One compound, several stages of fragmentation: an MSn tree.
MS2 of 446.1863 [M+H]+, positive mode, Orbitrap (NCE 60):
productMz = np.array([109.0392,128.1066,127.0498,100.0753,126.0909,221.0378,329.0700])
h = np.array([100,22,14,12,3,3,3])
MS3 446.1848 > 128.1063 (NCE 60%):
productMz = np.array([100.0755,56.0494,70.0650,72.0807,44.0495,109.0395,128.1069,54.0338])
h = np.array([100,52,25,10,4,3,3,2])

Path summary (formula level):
C21H28N5O4S+ -(C14H14N4O3S)-> C7H14NO+
Molecular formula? C21H27N5O4S
Which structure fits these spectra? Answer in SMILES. n1c(N(CCCN2CCOCC2)C(=O)c2ccn(C)n2)sc2c(OC)ccc(OC)c12
